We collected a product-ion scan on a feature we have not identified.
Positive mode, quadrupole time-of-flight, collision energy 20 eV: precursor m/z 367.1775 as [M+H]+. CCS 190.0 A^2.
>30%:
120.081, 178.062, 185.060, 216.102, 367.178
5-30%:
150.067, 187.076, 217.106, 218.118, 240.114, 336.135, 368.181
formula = C20H22N4O3
smiles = CN1C(=O)CCC(C(=O)N2CCc3nc[nH]c(=O)c3C2)C1c1ccccc1
